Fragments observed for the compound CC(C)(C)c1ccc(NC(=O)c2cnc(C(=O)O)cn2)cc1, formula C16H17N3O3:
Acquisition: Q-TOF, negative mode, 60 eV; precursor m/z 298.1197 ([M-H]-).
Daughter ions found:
183.0924|100.0; 79.0300|65.5 <C4H3N2->; 148.1133|63.5 <C10H14N->; 156.0826|25.4 <C11H10N->; 181.0767|11.3; 132.0792|8.3; 132.0829|6.3 <C9H10N->; 65.0143|5.0; 238.0986|2.8 <C14H12N3O->; 184.1039|2.7
CCS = 188.1
